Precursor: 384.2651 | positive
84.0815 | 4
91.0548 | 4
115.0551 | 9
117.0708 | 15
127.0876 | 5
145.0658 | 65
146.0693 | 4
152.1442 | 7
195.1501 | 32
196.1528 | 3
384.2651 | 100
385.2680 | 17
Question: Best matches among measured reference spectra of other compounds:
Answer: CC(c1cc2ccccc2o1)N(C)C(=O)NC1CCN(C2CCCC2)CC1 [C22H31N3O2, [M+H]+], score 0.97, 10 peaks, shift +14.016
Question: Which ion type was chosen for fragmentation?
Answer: [M+H]+
Question: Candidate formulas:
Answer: C23H33N3O2 (+1.4 ppm), C15H37N5O4S (+3.1 ppm), C16H30FN9O (+5.4 ppm), C15H34FN5O5 (+8.9 ppm); 32 CHNOPSFCl formulas within 10 ppm
Question: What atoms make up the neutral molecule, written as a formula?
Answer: C23H33N3O2
Question: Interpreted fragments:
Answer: 195.1501 C11H19N2O+; 152.1442 C10H18N+; 145.0658 C10H9O+; 117.0708 C9H9+; 115.0551 C9H7+
Question: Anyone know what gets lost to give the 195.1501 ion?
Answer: C12H15NO
Question: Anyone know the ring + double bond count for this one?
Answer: 9
Question: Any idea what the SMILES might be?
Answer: CCN(C(=O)NC1CCN(C2CCCC2)CC1)C(C)c1cc2ccccc2o1
Question: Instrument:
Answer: Bruker timsTOF Pro 2
Question: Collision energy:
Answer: 20/40/60 eV combined
Question: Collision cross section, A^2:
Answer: 192.7
